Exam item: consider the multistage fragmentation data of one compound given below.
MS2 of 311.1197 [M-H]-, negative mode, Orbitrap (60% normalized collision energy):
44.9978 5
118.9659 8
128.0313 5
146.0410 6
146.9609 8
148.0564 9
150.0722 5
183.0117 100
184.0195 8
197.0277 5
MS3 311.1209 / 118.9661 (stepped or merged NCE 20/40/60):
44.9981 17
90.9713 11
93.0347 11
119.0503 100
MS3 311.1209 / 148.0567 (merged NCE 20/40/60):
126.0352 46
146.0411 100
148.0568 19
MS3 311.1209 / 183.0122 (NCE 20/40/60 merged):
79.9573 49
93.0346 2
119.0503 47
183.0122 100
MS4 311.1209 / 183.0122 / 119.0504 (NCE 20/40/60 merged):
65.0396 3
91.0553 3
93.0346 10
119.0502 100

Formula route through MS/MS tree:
C18H16FN2O2-, minus C9H9NO2 gives C9H7FN-
FORMULA	C18H17FN2O2
SMILES	O=C(c1ccc(C2CC2)[nH]c1=O)N1CCCc2cc(F)ccc21
